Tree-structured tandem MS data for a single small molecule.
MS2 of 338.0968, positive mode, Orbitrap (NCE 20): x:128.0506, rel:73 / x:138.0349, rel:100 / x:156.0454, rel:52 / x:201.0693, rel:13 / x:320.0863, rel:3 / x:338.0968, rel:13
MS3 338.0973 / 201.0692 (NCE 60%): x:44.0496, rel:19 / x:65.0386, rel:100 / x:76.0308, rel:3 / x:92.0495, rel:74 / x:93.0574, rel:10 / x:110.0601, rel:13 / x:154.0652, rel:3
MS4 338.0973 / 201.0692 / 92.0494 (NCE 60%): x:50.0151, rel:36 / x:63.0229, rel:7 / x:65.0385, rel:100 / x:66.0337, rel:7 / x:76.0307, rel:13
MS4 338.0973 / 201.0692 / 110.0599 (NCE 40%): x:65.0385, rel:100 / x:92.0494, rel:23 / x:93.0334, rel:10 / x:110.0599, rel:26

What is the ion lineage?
C15H17FN3O3S+, minus C7H4FNO gives C8H13N2O2S+, minus C2H7NO2S gives C6H6N+
What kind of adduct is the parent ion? [M+H]+
Molecular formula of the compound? C15H16FN3O3S
Identify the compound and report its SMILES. CN(C)S(=O)(=O)c1cccc(NC(=O)Cc2ccc(F)cn2)c1
